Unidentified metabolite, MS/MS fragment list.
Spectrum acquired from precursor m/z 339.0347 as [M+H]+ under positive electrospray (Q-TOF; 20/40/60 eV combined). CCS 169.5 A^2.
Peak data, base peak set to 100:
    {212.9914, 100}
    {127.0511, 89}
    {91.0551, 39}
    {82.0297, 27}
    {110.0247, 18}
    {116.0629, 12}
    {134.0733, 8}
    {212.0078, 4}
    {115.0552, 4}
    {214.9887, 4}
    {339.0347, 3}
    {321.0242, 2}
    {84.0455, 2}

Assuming [M+H]+, subtracting the adduct gives 339.0347 - 1.0073 = 338.0274 Da for the neutral.
The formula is C14H15BrN2O3 (+2.4 ppm, RDBE 8).
Fragment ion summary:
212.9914 C9H10BrO+, loss of C5H6N2O2
212.0078 C9H11BrN+, loss of C5H5NO3
134.0733 C9H10O+, loss of C5H6BrN2O2
127.0511 C5H7N2O2+, loss of C9H9BrO
116.0629 C9H8+, loss of C5H8BrN2O3
115.0552 C9H7+, loss of C5H9BrN2O3
110.0247 C5H4NO2+, loss of C9H12BrNO
82.0297 C4H4NO+, loss of C10H12BrNO2
Observed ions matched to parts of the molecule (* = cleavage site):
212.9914 *C(C)(CO)c1cccc(Br)c1
212.0078 *CC(C)(N*)c1cccc(Br)c1
134.0733 *c1cccc(C(*)(C)CO)c1
127.0511 *NC(=O)c1conc1C
The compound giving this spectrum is N-[2-(3-bromophenyl)-1-hydroxypropan-2-yl]-3-methyl-1,2-oxazole-4-carboxamide, C14H15BrN2O3, SMILES Cc1nocc1C(=O)NC(C)(CO)c1cccc(Br)c1.
The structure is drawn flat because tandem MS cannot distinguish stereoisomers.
